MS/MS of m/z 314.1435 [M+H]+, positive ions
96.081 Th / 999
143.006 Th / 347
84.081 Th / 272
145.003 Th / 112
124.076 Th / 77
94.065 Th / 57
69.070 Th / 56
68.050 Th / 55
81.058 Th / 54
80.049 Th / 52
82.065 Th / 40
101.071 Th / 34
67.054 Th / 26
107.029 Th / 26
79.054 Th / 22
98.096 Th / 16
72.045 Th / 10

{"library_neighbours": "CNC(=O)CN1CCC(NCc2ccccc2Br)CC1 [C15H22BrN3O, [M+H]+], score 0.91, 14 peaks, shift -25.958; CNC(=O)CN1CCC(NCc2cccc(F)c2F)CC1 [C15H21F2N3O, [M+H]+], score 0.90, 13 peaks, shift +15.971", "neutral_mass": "313.1357", "formula": "C15H21ClFN3O", "fragments": "143.006 C7H5ClF+, 124.076 C7H10NO+, 96.081 C6H10N+, 94.065 C6H8N+, 84.081 C5H10N+, 81.058 C5H7N+, 69.070 C5H9+, 68.050 C4H6N+", "diagnostic_ions": "84.081 = tetrahydropyridinium (piperidine type)", "smiles": "CNC(=O)CN1CCC(NCc2c(F)cccc2Cl)CC1", "instrument": "Bruker timsTOF Pro 2", "collision_energy": "60 eV", "ccs": "167.2"}
